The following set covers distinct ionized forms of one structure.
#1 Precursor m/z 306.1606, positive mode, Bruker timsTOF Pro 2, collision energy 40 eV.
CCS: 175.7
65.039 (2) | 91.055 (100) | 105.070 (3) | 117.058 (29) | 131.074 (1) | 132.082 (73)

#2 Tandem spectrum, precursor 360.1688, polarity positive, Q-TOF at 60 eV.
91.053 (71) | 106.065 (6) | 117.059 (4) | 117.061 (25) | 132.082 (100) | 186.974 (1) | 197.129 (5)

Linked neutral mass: 337.1795 from 306.1606 as [M+H-CH3OH]+; 337.1796 from 360.1688 as [M+Na]+
1. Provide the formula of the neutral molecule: C20H23N3O2
2. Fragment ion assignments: from the [M+H-CH3OH]+ precursor, 132.082 C9H10N+; 117.058 C8H7N+; 105.070 C8H9+; 91.055 C7H7+
3. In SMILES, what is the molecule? COCc1ccccc1NC(C)c1nnc(-c2ccc(C)c(C)c2)o1
4. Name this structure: N-{1-[5-(3,4-dimethylphenyl)-1,3,4-oxadiazol-2-yl]ethyl}-2-(methoxymethyl)aniline
